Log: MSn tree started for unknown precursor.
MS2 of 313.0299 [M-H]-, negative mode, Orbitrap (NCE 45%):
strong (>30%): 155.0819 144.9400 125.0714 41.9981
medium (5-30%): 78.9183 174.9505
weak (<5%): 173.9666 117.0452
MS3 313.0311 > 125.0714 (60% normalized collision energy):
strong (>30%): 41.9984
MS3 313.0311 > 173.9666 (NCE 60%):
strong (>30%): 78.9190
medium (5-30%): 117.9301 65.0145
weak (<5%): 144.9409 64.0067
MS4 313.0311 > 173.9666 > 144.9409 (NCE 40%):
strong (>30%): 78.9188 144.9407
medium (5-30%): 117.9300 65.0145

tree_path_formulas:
C11H14BrN4O2- -(C5H5BrN2O)-> C6H9N2O-
C11H14BrN4O2- -(C7H9NO2)-> C4H5BrN3- -(CH3N)-> C3H2BrN2-
formula	C11H15BrN4O2
smiles	O=C(NCc1[nH]ncc1Br)C12CNCC1COC2
